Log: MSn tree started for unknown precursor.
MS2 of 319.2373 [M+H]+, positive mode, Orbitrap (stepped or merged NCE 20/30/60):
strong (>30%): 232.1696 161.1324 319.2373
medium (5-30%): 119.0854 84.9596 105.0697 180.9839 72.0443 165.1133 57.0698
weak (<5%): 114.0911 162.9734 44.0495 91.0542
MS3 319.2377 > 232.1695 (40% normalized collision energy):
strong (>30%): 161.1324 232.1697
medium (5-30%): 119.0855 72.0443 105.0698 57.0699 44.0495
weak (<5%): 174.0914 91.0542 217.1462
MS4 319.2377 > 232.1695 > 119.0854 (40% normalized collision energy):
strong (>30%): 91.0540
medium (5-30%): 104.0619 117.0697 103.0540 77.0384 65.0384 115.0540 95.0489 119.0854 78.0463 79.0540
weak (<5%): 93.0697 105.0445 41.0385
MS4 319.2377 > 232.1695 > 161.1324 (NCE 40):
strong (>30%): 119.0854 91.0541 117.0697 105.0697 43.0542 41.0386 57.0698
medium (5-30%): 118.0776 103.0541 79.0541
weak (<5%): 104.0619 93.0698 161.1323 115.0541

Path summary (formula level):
C19H31N2O2+ -(C4H9NO)-> C15H22NO+ -(C6H11NO)-> C9H11+
C19H31N2O2+ -(C4H9NO)-> C15H22NO+ -(C3H5NO)-> C12H17+
Provide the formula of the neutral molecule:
C19H30N2O2
SMILES:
CC(C)Cc1ccc(C(C)C(=O)NCCN2CCOCC2)cc1
